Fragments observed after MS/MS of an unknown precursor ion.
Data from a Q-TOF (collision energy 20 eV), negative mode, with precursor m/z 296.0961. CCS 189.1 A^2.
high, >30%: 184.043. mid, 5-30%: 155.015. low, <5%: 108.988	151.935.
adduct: [M-H]-
neutral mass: 297.1035
precursor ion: C14H18NO4S-
formula: C14H19NO4S
rdbe: 6
smiles: CC(O)(C(=O)NCc1cccc(S(C)(=O)=O)c1)C1CC1
